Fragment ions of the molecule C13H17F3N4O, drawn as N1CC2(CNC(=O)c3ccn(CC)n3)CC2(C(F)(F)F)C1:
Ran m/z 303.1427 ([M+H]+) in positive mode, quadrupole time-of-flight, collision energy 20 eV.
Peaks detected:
123.056 454
140.083 258
144.063 124
164.069 332
283.137 23
285.132 147
303.143 999
Collision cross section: 164.5
